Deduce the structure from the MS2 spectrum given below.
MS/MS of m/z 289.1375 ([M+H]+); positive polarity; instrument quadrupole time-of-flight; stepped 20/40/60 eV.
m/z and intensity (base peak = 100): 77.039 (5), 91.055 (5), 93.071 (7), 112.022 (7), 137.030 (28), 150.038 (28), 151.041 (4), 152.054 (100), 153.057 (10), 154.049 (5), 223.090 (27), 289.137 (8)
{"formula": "C16H20N2OS", "smiles": "Cc1cnc(C(NC(=O)C2CC3C=CC2C3)C2CC2)s1"}
